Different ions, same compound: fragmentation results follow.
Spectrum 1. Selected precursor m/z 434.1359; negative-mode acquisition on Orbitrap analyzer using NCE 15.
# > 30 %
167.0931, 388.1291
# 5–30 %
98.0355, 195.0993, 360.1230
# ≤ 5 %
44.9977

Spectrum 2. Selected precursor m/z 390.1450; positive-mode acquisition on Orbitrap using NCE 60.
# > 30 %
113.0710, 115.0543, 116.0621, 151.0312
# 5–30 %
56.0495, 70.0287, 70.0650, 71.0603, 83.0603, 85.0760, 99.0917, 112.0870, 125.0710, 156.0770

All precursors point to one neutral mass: 389.1377 from 434.1359 as [M+HCOO]-, 389.1377 from 390.1450 as [M+H]+.
1. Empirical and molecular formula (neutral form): C17H20ClN7O2
2. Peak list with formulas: from the [M+HCOO]- precursor, 388.1291 C17H19ClN7O2-; 195.0993 C7H11N6O-; 167.0931 C7H11N4O-
3. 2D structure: O=C(Cn1cnnn1)N1CCN(C(=O)NC2CCc3c(Cl)cccc32)CC1
